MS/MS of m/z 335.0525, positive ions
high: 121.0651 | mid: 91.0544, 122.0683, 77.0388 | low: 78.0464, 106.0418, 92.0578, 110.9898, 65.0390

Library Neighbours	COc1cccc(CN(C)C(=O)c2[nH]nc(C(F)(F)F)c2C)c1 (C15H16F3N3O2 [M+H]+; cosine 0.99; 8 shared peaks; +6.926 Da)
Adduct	[M+H]+
Candidate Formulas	C15H14N2O3S2 (+1.9 ppm), C9H16FO10P (-3.9 ppm), C23H7FO2 (+6.6 ppm), C11H12ClFN4O5 (-8.4 ppm); 113 CHNOPSFCl formulas within 10 ppm
Formula	C15H14N2O3S2
Precursor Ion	C15H15N2O3S2+
Fragments	121.0651 C8H9O+; 106.0418 C7H6O+; 91.0544 C7H7+; 78.0464 C6H6+; 77.0388 C6H5+
Smiles	COc1cccc(CS(=O)Cc2noc(-c3ccsc3)n2)c1
Name	3-{[(3-methoxyphenyl)methanesulfinyl]methyl}-5-(thiophen-3-yl)-1,2,4-oxadiazole
Instrument	Bruker timsTOF Pro 2
Collision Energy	stepped 20/40/60 eV
Ccs	166.5
